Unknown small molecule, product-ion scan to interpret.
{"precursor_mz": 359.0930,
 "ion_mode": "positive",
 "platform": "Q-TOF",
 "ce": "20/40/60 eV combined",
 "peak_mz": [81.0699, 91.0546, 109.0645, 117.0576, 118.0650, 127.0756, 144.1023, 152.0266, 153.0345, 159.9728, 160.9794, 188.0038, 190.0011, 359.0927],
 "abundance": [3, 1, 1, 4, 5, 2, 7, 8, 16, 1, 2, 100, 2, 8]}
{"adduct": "[M+H]+", "formula": "C16H20Cl2N2O3", "smiles": "CC(Nc1ccc(Cl)cc1Cl)C(=O)NC1CCC(C(=O)O)CC1"}
